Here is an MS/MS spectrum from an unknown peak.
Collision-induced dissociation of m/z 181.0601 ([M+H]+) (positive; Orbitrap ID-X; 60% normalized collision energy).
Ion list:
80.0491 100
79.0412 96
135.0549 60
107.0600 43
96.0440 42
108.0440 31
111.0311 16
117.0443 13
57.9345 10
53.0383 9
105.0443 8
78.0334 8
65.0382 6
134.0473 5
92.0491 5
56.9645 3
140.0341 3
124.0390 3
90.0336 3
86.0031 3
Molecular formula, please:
C8H8N2O3
SMILES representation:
O=C(O)CNC(=O)c1cccnc1
What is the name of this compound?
Nicotinuric acid
